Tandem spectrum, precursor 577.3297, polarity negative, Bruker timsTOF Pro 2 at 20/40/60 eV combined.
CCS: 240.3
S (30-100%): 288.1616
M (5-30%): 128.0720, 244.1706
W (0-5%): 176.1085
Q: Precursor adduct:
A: [2M-H]-
Q: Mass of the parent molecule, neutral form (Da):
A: 289.1678
Q: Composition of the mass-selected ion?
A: C34H45N2O6-
Q: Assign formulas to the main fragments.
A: 288.1616 C17H22NO3-, 244.1706 C16H22NO-, 176.1085 C11H14NO-, 128.0720 C6H10NO2-
Q: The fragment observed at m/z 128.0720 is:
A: C6H10NO2-
Q: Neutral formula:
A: C17H23NO3
Q: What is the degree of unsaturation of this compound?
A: 7
Q: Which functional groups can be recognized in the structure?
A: carboxylic acid; amide; benzene ring; piperidine
Q: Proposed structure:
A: Cc1cc(C)cc(CCC(=O)N2CCCC(C(=O)O)C2)c1
